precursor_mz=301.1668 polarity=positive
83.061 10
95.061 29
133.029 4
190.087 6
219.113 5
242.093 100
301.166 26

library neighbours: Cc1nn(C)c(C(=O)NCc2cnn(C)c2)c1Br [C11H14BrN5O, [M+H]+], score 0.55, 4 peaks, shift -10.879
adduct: [M+H]+
candidate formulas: C16H20N4O2 (+3.0 ppm), C10H22F2N4O4 (-4.6 ppm), C8H25ClN8S (-5.4 ppm), C12H26ClFN2O3 (-6.9 ppm); 25 CHNOPSFCl formulas within 10 ppm
formula: C16H20N4O2
precursor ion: C16H21N4O2+
groups: amide, benzene ring, pyrazole
smiles: N(CCC)C(=O)c1cccc(C(=O)NCc2cnn(C)c2)c1
instrument: Bruker timsTOF Pro 2
collision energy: 20 eV
ccs: 177.8
